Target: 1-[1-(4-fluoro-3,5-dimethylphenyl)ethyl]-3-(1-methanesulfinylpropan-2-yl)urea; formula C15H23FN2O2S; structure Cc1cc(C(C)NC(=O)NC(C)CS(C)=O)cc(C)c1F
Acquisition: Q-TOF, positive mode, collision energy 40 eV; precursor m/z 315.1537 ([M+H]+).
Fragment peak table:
MODERATE [5-30%] | 91.0548, 105.0373 [C4H9OS+], 116.0646, 122.0642 [C4H12NOS+], 123.0595 [C3H11N2OS+], 129.0721, 131.0865, 136.0681 [C9H9F+], 148.0444 [C5H10NO2S+], 148.0472, 149.0785
MAJOR [>30%] | 151.0932 [C10H12F+]
CCS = 171.7
